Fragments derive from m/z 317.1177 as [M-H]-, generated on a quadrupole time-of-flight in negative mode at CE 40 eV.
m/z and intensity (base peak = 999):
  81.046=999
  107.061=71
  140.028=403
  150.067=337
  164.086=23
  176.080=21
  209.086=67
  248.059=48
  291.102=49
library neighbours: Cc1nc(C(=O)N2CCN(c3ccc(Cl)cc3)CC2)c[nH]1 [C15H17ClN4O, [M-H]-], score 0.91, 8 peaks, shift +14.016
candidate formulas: C16H19ClN4O (+0.7 ppm), C11H24FO7P (+1.9 ppm), C8H20ClFN6O4 (+9.8 ppm); 60 CHNOPSFCl formulas within 10 ppm
formula: C16H19ClN4O
precursor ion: C16H18ClN4O-
groups: amide, aniline nitrogen, benzene ring, piperazine, imidazole, aryl chloride
smiles: C(=O)(c1nc[nH]c1C)N1CCN(c2cccc(Cl)c2C)CC1
